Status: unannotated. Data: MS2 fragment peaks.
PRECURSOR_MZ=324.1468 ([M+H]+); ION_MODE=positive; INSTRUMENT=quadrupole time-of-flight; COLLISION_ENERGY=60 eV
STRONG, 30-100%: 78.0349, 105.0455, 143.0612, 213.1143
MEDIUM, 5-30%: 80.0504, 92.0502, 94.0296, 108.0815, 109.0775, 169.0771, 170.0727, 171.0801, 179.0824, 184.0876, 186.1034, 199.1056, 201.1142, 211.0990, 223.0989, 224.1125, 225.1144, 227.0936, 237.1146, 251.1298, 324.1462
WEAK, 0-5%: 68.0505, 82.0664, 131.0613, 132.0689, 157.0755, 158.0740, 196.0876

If [M+H]+ is correct, the neutral compound is 324.1468 - 1.0073 = 323.1395 Da.
There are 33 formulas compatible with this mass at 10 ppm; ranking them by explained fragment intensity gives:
C17H17N5O2 +4.0 ppm, 97%
C12H15F2N9 -7.2 ppm, 97%
C15H22N3O3P -1.1 ppm, 96%
C12H18ClN9 +6.7 ppm, 88%
Fragments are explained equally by C17H17N5O2 and C12H15F2N9; identified formula C17H17N5O2 (+4.0 ppm, RDBE 12).
Reading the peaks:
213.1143 C12H13N4+, loss of C5H5NO2
211.0990 C12H11N4+, loss of C5H7NO2
184.0876 C11H10N3+, loss of C6H8N2O2
105.0455 C6H5N2+, loss of C11H13N3O2
78.0349 C5H4N+, loss of C12H14N4O2
Bond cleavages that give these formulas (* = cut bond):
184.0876 *c1nc(-c2ccccn2)nc(C)c1C
105.0455 *c1nc(*)c(C)c(C)n1
78.0349 *c1ccccn1
Formula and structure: C17H17N5O2; Cc1nc(-c2ccccn2)nc(N2CC3C(=O)NC(=O)C3C2)c1C
